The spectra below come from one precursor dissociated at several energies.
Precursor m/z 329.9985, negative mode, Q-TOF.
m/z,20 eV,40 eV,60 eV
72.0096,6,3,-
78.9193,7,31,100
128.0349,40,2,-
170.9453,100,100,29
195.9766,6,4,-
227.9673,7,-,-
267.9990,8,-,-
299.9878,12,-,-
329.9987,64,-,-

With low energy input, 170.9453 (C6H4BrO-) is the prominent product ion; with high energy input, 78.9193 (Br-) is.
- In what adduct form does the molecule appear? [M-H]-
- Top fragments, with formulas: 299.9878 C11H11BrNO4-; 170.9453 C6H4BrO-; 128.0349 C5H6NO3-; 78.9193 Br-
- Molecular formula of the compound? C12H14BrNO5
- Structure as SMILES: CC(Oc1ccccc1Br)C(=O)NC(CO)C(=O)O
- Best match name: 2-[2-(2-bromophenoxy)propanamido]-3-hydroxypropanoic acid
